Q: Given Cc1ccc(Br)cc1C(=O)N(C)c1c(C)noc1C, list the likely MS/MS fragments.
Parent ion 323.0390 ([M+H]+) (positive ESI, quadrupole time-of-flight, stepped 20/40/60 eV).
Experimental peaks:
> 30 %	196.960 [C8H6BrO+] 168.966 [C7H6Br+] 90.046 [C7H6+]
5–30 %	89.039 [C7H5+]
Collision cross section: 168.8
